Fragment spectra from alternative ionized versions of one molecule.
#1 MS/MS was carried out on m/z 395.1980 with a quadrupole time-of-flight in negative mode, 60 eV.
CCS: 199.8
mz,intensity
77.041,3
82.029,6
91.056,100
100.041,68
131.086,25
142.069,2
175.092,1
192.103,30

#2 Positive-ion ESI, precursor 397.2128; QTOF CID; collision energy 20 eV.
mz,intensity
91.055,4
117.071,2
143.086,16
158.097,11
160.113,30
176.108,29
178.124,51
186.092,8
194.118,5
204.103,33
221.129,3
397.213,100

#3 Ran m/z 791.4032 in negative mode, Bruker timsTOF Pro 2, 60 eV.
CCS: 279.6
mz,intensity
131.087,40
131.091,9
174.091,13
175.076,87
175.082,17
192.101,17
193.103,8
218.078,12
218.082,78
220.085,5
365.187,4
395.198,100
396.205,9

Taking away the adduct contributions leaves 396.2053 from 395.1980 as [M-H]-; 396.2055 from 397.2128 as [M+H]+; 396.2052 from 791.4032 as [2M-H]-.
Which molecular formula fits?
C23H28N2O4
Which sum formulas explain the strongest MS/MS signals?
from the [M-H]- precursor, 192.103 C11H14NO2-; 131.086 C10H11-; 100.041 C4H6NO2-; 91.056 C7H7-; 82.029 C4H4NO-
SMILES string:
c1ccccc1CC(CCC(=O)O)NC(=O)N1CCC(CO)(c2ccccc2)C1
